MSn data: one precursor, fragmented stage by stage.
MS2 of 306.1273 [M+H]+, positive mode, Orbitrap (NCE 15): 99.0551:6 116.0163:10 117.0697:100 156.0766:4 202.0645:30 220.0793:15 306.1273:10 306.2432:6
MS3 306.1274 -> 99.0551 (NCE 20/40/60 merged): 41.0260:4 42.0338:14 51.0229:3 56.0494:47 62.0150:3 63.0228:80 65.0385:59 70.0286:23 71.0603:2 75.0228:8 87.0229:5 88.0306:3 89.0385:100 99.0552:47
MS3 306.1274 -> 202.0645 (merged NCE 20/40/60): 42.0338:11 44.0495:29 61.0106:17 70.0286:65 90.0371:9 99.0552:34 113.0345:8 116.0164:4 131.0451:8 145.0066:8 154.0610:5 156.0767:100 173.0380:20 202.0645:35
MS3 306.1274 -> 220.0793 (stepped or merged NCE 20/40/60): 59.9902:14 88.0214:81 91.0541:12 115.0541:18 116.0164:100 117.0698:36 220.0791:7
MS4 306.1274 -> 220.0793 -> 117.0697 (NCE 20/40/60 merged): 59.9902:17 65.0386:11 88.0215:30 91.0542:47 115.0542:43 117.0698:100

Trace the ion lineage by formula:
C15H20N3O2S+ -(C11H13NOS)-> C4H7N2O+
C15H20N3O2S+ -(C8H8)-> C7H12N3O2S+
C15H20N3O2S+ -(C3H6N2O)-> C12H14NOS+ -(C3H5NOS)-> C9H9+
{"formula": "C15H19N3O2S", "smiles": "O=C1NCCN1C(=O)N1CCSC(c2ccccc2)CC1"}
